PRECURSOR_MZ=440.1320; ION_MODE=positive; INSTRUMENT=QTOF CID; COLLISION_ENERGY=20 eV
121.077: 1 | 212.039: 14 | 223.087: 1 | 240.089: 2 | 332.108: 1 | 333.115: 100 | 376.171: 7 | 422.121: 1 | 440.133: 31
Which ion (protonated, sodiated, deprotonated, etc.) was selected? [M+H]+
Which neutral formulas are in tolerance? C18H30ClNO5S2 (-1.5 ppm), C19H25N3O5S2 (+2.6 ppm), C13H19F2N7O8 (-3.6 ppm), C14H29Cl2F2N5S2 (+8.6 ppm); 235 CHNOPSFCl formulas within 10 ppm
Write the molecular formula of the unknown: C19H25N3O5S2
Which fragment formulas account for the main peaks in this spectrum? 212.039 C9H10NO3S+
Proposed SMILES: CCCS(=O)(=O)Nc1cccc(NC(=O)c2ccc(S(=O)(=O)NCC)cc2)c1C
